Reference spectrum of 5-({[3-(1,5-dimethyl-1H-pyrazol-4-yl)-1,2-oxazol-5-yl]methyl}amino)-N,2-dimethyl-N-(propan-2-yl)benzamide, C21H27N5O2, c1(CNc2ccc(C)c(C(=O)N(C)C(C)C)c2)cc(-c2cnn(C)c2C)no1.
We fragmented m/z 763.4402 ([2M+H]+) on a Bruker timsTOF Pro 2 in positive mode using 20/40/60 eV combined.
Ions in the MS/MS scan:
# ProductMz;Abundance
144.0813;5
164.0823;5
219.1499;8
281.1408;5
309.1355;87
382.2247;100
